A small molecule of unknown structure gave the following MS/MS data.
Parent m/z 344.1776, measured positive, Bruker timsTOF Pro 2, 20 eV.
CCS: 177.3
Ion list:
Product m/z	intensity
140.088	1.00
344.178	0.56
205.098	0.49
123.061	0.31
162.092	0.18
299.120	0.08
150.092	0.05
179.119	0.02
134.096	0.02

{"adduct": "[M+H]+", "formula": "C19H22FN3O2", "smiles": "CCNC(=O)c1ccc(CNC(=O)NCCc2cccc(F)c2)cc1"}
